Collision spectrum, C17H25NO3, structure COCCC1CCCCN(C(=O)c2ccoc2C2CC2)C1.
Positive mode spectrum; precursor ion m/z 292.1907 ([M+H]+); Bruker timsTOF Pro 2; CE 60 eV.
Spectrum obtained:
MODERATE [5–30 %]:
109.0288 [C6H5O2+],135.0441 [C8H7O2+]
MAJOR [> 30 %]:
77.0388 [C6H5+],79.0545 [C6H7+],107.0492 [C7H7O+]
CCS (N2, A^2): 167.4
